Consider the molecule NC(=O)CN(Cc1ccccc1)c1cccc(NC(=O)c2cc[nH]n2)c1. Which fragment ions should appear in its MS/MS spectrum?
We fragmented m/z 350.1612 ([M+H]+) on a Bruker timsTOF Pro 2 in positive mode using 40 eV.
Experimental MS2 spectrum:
HIGH [>30%]:
211.124 [C14H15N2+] 95.024 [C4H3N2O+] 91.054 [C7H7+]
MID [5-30%]:
305.139 [C18H17N4O+] 227.093 [C12H11N4O+] 215.093 [C11H11N4O+] 121.077 [C7H9N2+]
LOW [<5%]:
287.130 [C18H15N4+] 237.104 [C15H13N2O+] 212.108 200.083 [C11H10N3O+] 194.097 [C14H12N+] 187.099 [C10H11N4+] 133.076 [C8H9N2+]
